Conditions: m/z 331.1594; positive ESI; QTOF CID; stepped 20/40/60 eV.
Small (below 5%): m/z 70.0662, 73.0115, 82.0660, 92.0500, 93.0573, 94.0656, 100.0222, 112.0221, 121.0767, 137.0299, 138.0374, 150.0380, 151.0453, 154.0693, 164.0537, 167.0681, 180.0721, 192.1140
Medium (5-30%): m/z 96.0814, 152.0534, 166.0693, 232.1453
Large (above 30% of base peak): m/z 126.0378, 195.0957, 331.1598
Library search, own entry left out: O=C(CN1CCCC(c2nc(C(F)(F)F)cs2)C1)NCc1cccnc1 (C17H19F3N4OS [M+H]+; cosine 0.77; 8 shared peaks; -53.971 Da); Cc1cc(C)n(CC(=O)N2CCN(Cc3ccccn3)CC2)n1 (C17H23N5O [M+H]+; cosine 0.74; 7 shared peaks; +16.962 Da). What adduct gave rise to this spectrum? [M+H]+. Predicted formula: C17H22N4OS. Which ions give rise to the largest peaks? 232.1453 C13H18N3O+, 195.0957 C10H15N2S+, 166.0693 C9H12NS+, 152.0534 C8H10NS+, 126.0378 C6H8NS+, 121.0767 C7H9N2+, 96.0814 C6H10N+, 92.0500 C6H6N+. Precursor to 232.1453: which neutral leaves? C4H5NS. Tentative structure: Cc1csc(C2CCCN(CC(=O)NCc3cccnc3)C2)n1.
